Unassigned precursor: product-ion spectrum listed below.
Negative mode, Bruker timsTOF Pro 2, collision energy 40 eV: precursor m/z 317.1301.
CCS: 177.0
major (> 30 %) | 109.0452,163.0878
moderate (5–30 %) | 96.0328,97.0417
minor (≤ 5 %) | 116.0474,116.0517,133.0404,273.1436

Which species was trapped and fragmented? [M-H]-. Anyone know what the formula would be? C17H19FN2O3. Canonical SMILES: O=C(O)c1coc(CN2CCCCC2Cc2ccccc2F)n1.
